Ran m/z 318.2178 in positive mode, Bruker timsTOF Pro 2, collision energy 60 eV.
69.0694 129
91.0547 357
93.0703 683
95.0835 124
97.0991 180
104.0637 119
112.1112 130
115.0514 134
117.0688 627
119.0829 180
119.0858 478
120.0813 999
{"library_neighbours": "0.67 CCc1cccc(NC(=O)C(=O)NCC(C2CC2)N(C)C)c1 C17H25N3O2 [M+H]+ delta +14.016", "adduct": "[M+H]+", "formula": "C18H27N3O2", "fragments": "120.0813 C8H10N+; 117.0688 C9H9+; 93.0703 C7H9+", "diagnostic_ions": "91.0547 = benzyl/tropylium", "groups": "amide, urea, benzene ring", "smiles": "Cc1cccc(C(CC(=O)NC2CCCCCC2)NC(N)=O)c1", "name": "3-(carbamoylamino)-N-cycloheptyl-3-(3-methylphenyl)propanamide"}
